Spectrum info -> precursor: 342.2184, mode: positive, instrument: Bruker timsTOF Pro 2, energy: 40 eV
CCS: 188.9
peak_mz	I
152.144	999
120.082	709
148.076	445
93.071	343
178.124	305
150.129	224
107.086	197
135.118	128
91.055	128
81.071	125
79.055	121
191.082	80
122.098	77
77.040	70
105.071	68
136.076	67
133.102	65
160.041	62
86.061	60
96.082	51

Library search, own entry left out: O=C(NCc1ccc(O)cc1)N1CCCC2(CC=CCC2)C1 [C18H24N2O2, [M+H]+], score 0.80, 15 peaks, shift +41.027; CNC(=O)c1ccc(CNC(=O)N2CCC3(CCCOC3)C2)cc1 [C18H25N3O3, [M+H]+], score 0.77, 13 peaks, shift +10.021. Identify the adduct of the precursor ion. [M+H]+. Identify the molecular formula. C20H27N3O2. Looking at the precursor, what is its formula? C20H28N3O2+. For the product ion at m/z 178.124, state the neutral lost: C9H12N2O. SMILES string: CNC(=O)c1ccc(CNC(=O)N2CCCC3(CC=CCC3)C2)cc1.
